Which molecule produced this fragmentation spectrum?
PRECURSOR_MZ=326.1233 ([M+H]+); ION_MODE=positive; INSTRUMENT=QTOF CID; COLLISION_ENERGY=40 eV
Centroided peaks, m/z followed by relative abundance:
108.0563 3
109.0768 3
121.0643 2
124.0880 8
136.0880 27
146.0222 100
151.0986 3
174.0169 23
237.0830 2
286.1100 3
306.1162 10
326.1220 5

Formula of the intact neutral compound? C14H14F3N5O
What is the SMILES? O=C(c1ncccc1C(F)(F)F)N1CCCC(c2nnc[nH]2)C1
Compound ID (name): 2-[3-(4H-1,2,4-triazol-3-yl)piperidine-1-carbonyl]-3-(trifluoromethyl)pyridine
